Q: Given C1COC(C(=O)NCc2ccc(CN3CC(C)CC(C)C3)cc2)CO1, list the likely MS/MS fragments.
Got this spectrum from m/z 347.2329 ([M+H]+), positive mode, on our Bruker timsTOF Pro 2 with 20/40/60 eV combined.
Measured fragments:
major [30-100%]: [120.0812; 234.1129; 347.2337]
moderate [5-30%]: [87.0443; 91.0545; 93.0702; 119.0733; 206.1183]
CCS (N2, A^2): 194.3
